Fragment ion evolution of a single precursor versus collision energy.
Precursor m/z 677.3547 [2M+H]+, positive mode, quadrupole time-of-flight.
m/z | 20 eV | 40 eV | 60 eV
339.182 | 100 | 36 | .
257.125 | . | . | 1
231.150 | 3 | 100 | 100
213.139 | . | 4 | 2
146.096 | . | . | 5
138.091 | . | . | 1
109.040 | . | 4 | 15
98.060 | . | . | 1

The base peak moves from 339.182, C19H23N4O2+, at the lowest energy to 231.150, C14H19N2O+, at the highest.
Fragments	339.182 C19H23N4O2+; 231.150 C14H19N2O+; 109.040 C5H5N2O+
Formula	C19H22N4O2
Smiles	Cc1[nH]ncc1C(=O)N1CC(CCN2CCCC2=O)c2ccccc21
